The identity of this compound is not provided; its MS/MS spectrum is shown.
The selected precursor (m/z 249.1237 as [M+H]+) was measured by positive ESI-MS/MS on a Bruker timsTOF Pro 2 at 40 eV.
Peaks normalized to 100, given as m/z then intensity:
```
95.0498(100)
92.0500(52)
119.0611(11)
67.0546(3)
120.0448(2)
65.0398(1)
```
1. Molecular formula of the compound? C13H16N2O3
2. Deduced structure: Cc1cccc(C(=O)NC2CCCC2C(=O)O)n1
